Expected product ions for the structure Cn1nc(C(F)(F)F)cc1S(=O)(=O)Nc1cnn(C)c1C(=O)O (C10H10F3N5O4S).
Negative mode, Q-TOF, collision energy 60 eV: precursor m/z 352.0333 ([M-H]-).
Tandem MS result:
strong, >30%: [149.033 [C5H4F3N2-], 79.029 [C4H3N2-], 68.995 [CF3-]]
medium, 5-30%: [160.013, 150.005, 129.026 [C5H3F2N2-], 64.006]
weak, <5%: [212.996 [C5H4F3N2O2S-], 201.039, 187.022, 112.000 [C5F2N-], 65.014 [C3HN2-]]
Ion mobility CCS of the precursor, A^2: 174.0
